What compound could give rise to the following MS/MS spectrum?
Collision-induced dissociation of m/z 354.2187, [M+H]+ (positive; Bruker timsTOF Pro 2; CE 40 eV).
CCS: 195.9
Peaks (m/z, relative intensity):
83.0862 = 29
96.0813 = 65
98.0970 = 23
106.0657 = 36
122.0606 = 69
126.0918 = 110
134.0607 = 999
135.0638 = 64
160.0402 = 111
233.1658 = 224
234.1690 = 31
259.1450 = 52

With [M+H]+ as the ion type, we get M = 354.2187 - 1.0073 = 353.2114.
Exam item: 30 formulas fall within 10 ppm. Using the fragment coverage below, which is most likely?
C18H28FN3O3 -0.1 ppm, 86%
C21H27N3O2 +3.1 ppm, 95%
C18H31N3O2S -6.4 ppm, 86%
Best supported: C21H27N3O2, mass error +3.1 ppm, RDBE 10.
Can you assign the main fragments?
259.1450 C15H19N2O2+, loss of C6H9N
233.1658 C14H21N2O+, loss of C7H7NO
160.0402 C9H6NO2+, loss of C12H22N2
134.0607 C8H8NO+, loss of C13H20N2O
126.0918 C7H12NO+, loss of C14H16N2O
122.0606 C7H8NO+, loss of C14H20N2O
96.0813 C6H10N+, loss of C15H18N2O2
The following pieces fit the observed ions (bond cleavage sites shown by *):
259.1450 *C(=O)Nc1ccc(C(=O)N2CCCC(C)C2)cc1C
233.1658 *Nc1ccc(C(=O)N2CCCC(C)C2)cc1C
160.0402 *C(=O)Nc1ccc(C(*)=O)cc1C
126.0918 *C(=O)N1CCCC(C)C1
Result: 3,5-dimethyl-N-[2-methyl-4-(3-methylpiperidine-1-carbonyl)phenyl]-1H-pyrrole-2-carboxamide | C21H27N3O2 | C(=O)(c1ccc(NC(=O)c2[nH]c(C)cc2C)c(C)c1)N1CCCC(C)C1
